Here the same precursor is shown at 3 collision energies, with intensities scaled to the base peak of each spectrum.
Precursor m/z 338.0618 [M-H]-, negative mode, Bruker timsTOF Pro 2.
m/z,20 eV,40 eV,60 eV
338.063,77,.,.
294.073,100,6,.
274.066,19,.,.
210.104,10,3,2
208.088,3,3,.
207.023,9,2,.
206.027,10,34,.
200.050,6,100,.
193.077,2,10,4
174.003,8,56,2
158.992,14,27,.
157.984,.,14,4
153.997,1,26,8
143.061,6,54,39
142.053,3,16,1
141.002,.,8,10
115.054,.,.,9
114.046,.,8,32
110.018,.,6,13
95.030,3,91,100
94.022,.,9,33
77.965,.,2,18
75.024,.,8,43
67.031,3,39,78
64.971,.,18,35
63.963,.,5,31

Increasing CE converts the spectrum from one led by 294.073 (C13H13FN3O2S-) to one led by 95.030 (C6H4F-).
Question: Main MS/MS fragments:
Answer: 294.073 C13H13FN3O2S-; 206.027 C10H8NO2S-; 200.050 C7H10N3O2S-; 174.003 C6H5FNO2S-; 158.992 C6H4FO2S-; 153.997 C6H4NO2S-; 141.002 C6H5O2S-; 95.030 C6H4F-
Question: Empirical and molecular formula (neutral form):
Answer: C14H14FN3O4S
Question: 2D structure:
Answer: O=C(O)c1ccc(F)c(S(=O)(=O)N2CCC(n3cccn3)C2)c1
